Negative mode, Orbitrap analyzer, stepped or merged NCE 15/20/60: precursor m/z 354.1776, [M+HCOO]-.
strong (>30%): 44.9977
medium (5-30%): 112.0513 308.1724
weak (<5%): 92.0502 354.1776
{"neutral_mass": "309.1801", "candidate_formulas": "C14H31NO2S2 (-0.7 ppm), C13H27NO7 (+2.1 ppm), C14H23N5O3 (-2.2 ppm); 6 CHNOPSFCl formulas within 5 ppm", "formula": "C14H23N5O3", "fragments": "308.1724 C14H22N5O3-; 112.0513 C4H6N3O-", "groups": "methoxy, urea, pyrrolidine", "smiles": "O1CCC(NC(=O)N2CCC(n3cc(COC)nn3)C2)CC1"}
